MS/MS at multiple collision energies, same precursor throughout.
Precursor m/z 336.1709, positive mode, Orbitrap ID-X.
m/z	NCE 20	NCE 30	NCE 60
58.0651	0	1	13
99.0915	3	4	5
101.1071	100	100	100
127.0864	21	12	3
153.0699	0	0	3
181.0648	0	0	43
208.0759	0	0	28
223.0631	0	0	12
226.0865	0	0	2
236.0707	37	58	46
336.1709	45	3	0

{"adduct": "[M+H]+", "fragments": "236.0707 C15H10NO2+; 208.0759 C14H10NO+; 127.0864 C6H11N2O+; 101.1071 C5H13N2+; 58.0651 C3H8N+", "formula": "C20H21N3O2", "smiles": "CN1CCN(C(=O)c2cc3cc(Oc4ccccc4)ccc3[nH]2)CC1", "name": "(4-methylpiperazin-1-yl)(5-phenoxy-1H-indol-2-yl)methanone"}
